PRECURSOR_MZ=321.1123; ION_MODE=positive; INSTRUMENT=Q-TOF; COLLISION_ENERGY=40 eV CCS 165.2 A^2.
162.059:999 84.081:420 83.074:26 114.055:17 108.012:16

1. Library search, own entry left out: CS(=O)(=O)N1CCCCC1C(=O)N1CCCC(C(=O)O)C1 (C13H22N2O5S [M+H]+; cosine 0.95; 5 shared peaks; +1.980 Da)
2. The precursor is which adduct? [M+H]+
3. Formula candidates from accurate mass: C12H20N2O6S (+2.5 ppm), C13H21O7P (+7.9 ppm), C8H14ClFN10O (+8.0 ppm); 67 CHNOPSFCl formulas within 10 ppm
4. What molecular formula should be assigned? C12H20N2O6S
5. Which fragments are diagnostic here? 84.081 = tetrahydropyridinium (piperidine type)
6. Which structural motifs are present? carboxylic acid, amide, sulfonamide, piperidine, morpholine
7. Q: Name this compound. 4-(1-methanesulfonylpiperidine-2-carbonyl)morpholine-2-carboxylic acid
8. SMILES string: CS(=O)(=O)N1CCCCC1C(=O)N1CCOC(C(=O)O)C1
